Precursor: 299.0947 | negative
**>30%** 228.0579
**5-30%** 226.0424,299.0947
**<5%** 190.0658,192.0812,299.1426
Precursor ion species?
[M-H]-
Give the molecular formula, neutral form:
C17H17ClN2O
Top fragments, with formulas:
228.0579 C14H11ClN-; 226.0424 C14H9ClN-
Canonical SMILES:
CCN=C1Nc2ccc(Cl)cc2C(C)(c2ccccc2)O1
Which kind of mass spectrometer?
Orbitrap ID-X
Which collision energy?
merged NCE 15/20/60
